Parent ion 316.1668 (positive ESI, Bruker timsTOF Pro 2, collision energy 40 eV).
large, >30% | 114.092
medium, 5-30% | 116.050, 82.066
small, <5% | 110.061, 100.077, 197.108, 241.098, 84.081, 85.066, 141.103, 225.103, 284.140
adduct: [M+H]+
neutral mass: 315.1583
formula: C17H21N3O3
smiles: CNC(=O)C1(COC)CCCN1C(=O)Cc1ccc(C#N)cc1
